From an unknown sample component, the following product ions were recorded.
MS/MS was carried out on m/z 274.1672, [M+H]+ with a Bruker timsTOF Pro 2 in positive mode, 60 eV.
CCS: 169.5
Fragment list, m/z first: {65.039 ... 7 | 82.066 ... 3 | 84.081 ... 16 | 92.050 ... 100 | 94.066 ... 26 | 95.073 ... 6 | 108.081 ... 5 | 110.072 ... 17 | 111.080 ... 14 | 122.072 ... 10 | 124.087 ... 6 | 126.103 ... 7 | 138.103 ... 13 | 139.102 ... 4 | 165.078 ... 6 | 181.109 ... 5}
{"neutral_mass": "273.1590", "precursor_ion": "C14H20N5O+", "formula": "C14H19N5O", "rdbe": "8", "groups": "amide; pyridine", "smiles": "c1ccc(C)nc1C(=O)NCc1nnc(C(C)C)n1C"}
